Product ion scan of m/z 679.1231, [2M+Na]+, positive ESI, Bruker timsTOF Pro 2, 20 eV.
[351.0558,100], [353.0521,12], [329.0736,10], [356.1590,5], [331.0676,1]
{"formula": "C12H16N4O3S2"}
